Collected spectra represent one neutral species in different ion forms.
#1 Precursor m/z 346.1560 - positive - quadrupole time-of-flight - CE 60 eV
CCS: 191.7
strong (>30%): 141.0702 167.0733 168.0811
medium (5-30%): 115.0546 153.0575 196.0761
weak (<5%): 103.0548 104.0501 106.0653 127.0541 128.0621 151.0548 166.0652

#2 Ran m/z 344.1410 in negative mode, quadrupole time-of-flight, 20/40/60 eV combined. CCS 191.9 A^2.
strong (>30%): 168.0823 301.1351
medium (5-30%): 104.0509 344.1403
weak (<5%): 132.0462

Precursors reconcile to 345.1487 from 346.1560 as [M+H]+, 345.1483 from 344.1410 as [M-H]-.
formula	C21H19N3O2
fragments	from the [M-H]- precursor, 301.1351 C20H17N2O-; 168.0823 C12H10N-; 104.0509 C7H6N-
smiles	Cc1nc(-c2ccccc2)ccc1C(=O)NC(C(N)=O)c1ccccc1
